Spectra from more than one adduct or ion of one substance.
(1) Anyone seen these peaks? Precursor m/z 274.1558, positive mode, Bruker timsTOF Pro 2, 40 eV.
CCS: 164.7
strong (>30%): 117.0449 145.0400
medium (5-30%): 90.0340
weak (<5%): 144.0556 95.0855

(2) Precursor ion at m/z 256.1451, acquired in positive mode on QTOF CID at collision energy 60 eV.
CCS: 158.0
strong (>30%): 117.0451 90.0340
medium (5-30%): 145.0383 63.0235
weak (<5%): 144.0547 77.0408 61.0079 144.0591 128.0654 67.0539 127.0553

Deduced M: 273.1485 from 274.1558 as [M+H]+, 273.1484 from 256.1451 as [M+H-H2O]+.
1. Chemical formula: C15H19N3O2
2. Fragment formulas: from the [M+H]+ precursor, 145.0400 C8H5N2O+; 117.0449 C7H5N2+; 90.0340 C6H4N+
3. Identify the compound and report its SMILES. O=C(NCC(CO)C1CCC1)c1cc2cccn2cn1
4. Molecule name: N-(2-cyclobutyl-3-hydroxypropyl)pyrrolo[1,2-c]pyrimidine-3-carboxamide
